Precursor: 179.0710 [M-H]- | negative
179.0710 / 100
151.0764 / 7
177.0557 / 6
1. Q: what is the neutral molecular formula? C10H12O3
2. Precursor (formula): C10H11O3-
3. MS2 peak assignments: 151.0764 C9H11O2-
4. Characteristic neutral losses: CO (carbon monoxide) to 151.0764
5. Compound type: Organooxygen compounds / Carbonyl compounds
6. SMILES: CCc1cc(O)c(C)c(O)c1C=O
7. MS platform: Orbitrap ID-X
8. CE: NCE 20%
